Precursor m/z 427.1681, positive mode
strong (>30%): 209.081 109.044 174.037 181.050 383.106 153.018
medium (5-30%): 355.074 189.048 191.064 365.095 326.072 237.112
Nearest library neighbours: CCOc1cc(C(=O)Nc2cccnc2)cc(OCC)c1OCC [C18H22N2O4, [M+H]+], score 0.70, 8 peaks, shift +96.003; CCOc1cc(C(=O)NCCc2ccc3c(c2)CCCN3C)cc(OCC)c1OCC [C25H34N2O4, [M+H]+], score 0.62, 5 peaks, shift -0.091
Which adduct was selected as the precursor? [M+H]+
Formula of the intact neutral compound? C23H26N2O4S
Anyone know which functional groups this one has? amide; benzene ring; pyridine; thiophene
Molecular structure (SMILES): CCOc1cc(C(=O)NCc2cncc(-c3ccsc3)c2)cc(OCC)c1OCC
Instrument: Orbitrap ID-X
CE: NCE 60
